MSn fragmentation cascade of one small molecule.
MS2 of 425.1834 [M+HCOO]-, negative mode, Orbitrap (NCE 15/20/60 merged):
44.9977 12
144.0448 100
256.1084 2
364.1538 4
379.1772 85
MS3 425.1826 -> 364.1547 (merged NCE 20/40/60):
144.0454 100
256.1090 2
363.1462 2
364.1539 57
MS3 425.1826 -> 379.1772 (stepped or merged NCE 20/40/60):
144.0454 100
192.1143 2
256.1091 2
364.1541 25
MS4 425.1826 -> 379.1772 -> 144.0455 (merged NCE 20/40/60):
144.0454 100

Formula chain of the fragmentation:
C22H25N4O5- -(CH2O2)-> C21H23N4O3- -(C12H17N3O2)-> C9H6NO-
FORMULA	C21H24N4O3
SMILES	c1(CC(=O)N2CCN(C(=O)c3cccn3C)CC2)c[nH]c2ccc(OC)cc12
